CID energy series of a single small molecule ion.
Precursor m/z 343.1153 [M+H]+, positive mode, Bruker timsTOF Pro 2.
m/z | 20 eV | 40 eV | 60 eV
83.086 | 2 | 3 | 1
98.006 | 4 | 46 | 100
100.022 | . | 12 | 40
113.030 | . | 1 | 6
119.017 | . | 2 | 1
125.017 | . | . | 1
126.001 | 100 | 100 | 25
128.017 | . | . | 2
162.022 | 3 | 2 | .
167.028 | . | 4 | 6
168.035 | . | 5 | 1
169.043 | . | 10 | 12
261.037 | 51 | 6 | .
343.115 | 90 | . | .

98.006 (C4H4NS+) becomes the base peak at high energy, while 126.001 (C5H4NOS+) holds that role at low energy.
Question: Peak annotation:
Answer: 261.037 C9H13N2O3S2+, 169.043 C7H9N2OS+, 126.001 C5H4NOS+, 100.022 C4H6NS+, 98.006 C4H4NS+
Question: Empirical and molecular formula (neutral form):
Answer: C15H22N2O3S2
Question: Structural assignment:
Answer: Cc1ncc(C(=O)N(C2CCCCC2)C2CCS(=O)(=O)C2)s1
Question: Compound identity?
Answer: N-cyclohexyl-N-(1,1-dioxo-1lambda6-thiolan-3-yl)-2-methyl-1,3-thiazole-5-carboxamide
